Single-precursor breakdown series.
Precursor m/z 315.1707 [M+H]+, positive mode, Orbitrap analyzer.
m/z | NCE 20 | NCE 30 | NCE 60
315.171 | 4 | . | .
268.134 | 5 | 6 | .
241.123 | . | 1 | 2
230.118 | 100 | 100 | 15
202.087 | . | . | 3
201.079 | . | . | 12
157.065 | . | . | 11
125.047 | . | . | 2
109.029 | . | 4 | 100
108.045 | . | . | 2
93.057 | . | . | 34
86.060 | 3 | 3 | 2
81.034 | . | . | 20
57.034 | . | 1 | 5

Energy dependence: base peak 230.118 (C14H16NO2+) at low CE -> 109.029 (C6H5O2+) at high CE.
{"formula": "C18H22N2O3", "smiles": "c1(OCC)ccc(Oc2ccc(NC(=O)C(C)CN)cc2)cc1"}
